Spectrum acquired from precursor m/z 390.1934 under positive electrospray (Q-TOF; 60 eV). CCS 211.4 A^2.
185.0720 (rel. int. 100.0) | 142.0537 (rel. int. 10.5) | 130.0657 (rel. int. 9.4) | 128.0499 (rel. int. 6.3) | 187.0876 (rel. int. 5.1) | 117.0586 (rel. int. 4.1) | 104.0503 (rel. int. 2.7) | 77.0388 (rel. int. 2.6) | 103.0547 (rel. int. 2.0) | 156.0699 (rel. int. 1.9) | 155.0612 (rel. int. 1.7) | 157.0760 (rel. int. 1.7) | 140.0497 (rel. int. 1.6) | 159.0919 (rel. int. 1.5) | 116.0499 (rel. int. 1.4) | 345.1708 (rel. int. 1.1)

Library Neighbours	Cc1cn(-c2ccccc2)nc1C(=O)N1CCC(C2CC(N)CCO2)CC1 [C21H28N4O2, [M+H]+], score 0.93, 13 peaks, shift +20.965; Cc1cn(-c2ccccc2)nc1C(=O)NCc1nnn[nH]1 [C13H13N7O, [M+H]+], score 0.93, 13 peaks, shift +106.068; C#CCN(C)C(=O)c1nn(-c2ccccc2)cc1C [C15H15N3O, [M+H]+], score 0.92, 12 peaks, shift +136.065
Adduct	[M+H]+
Neutral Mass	389.1852
Formula	C22H23N5O2
Diagnostic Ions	77.0388 = phenyl
Smiles	Cc1cn(-c2ccccc2)nc1C(=O)Nc1ccc2c(c1)CN(CC(N)=O)CC2
